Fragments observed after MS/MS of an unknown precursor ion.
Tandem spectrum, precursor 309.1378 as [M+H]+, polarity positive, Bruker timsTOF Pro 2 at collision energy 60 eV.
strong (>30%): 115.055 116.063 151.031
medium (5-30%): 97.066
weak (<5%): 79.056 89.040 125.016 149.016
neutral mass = 308.1292
precursor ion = C16H22ClN2O2+
fragments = 151.031 C9H8Cl+, 116.063 C9H8+, 115.055 C9H7+
formula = C16H21ClN2O2
groups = amide, primary amine, benzene ring, aryl chloride
smiles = NC(C(=O)NC1CCc2cc(Cl)ccc21)C1CCOCC1
name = 2-amino-N-[(1R)-5-chloro-2,3-dihydro-1H-inden-1-yl]-2-(oxan-4-yl)acetamide
